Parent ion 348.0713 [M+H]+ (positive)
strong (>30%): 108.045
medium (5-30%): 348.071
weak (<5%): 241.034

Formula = C16H18BrN3O
Rdbe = 9
Smiles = Cc1[nH]ccc1C(=O)NC1CCN(c2ccc(Br)cc2)C1
Name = N-[1-(4-bromophenyl)pyrrolidin-3-yl]-2-methyl-1H-pyrrole-3-carboxamide
Instrument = Bruker timsTOF Pro 2
Collision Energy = 20 eV
Ccs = 176.9
